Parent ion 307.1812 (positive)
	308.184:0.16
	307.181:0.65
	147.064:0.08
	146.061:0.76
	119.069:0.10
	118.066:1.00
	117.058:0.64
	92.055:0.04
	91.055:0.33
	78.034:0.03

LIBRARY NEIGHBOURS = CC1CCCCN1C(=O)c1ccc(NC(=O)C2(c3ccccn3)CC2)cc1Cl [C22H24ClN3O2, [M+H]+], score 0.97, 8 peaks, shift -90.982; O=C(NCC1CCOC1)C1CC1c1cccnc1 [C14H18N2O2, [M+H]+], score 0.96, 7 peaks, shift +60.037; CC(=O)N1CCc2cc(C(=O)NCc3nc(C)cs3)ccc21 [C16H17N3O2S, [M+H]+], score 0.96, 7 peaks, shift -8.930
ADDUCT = [M+H]+
FORMULA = C20H22N2O
FRAGMENTS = 146.061 C9H8NO+, 118.066 C8H8N+, 117.058 C8H7N+, 91.055 C7H7+, 78.034 C5H4N+
SMILES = O=C(N1CCC(Cc2ccccc2)C1)C1(c2ccccn2)CC1
NAME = 2-[1-(3-benzylpyrrolidine-1-carbonyl)cyclopropyl]pyridine
INSTRUMENT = Bruker timsTOF Pro 2
COLLISION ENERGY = stepped 20/40/60 eV
CCS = 173.6
